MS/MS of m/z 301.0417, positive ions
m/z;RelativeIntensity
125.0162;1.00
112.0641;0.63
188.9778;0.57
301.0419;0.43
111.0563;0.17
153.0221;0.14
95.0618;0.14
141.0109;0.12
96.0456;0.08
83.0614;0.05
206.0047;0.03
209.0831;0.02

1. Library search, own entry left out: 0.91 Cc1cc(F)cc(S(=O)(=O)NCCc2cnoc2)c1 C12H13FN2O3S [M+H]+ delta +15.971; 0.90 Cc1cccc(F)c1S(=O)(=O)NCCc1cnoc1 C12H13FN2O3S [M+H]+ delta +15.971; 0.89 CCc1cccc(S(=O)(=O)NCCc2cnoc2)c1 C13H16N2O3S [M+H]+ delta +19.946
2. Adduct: [M+H]+
3. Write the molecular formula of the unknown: C12H13ClN2O3S
4. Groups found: sulfonamide, benzene ring, aryl chloride
5. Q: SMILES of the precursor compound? c1(S(=O)(=O)NCCc2cnoc2)c(C)cccc1Cl
6. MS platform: Bruker timsTOF Pro 2
7. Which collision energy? 20 eV
8. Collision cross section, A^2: 164.6
